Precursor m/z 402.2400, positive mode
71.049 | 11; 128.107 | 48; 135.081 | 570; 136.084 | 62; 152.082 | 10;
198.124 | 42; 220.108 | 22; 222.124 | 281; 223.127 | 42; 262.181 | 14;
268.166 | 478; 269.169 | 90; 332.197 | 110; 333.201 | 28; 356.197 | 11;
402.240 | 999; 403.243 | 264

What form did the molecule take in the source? [M+H]+. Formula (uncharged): C22H31N3O4. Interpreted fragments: 332.197 C18H26N3O3+, 268.166 C13H22N3O3+, 222.124 C11H16N3O2+, 135.081 C9H11O+, 128.107 C7H14NO+. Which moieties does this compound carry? methoxy, tertiary amine, benzene ring, piperidine. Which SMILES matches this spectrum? CCOC1(c2nc(C3CCCO3)no2)CCN(C(C)c2cccc(OC)c2)CC1. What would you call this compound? 4-ethoxy-1-[1-(3-methoxyphenyl)ethyl]-4-{3-[(2R)-oxolan-2-yl]-1,2,4-oxadiazol-5-yl}piperidine. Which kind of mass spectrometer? Bruker timsTOF Pro 2. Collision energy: 20 eV. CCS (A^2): 196.6.
